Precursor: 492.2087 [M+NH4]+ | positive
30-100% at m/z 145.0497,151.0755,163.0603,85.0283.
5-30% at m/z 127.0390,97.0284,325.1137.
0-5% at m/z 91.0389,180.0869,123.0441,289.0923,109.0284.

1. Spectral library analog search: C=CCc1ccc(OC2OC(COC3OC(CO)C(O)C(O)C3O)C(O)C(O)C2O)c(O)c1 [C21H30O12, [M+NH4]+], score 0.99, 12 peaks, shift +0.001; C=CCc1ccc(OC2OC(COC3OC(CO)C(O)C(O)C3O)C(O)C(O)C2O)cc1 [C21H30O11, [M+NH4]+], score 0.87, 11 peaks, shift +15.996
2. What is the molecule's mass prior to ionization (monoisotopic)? 474.1737
3. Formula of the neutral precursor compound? C21H30O12
4. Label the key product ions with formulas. 163.0603 C6H11O5+; 151.0755 C9H11O2+; 145.0497 C6H9O4+; 127.0390 C6H7O3+; 97.0284 C5H5O2+; 91.0389 C3H7O3+; 85.0283 C4H5O2+
5. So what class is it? Carbohydrates and carbohydrate conjugates
6. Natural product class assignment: Shikimates and Phenylpropanoids > Phenylpropanoids (C6-C3)
7. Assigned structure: C=CCc1ccc(OC2OC(CO)C(O)C(O)C2O)c(OC2OC(CO)C(O)C(O)C2O)c1
8. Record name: 3,4-Dihydroxyallylbenzene 3,4-di-O-glucoside
9. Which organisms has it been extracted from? Piper retrofractum, Alpinia officinarum
10. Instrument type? Orbitrap ID-X
11. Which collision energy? 20% (normalized)
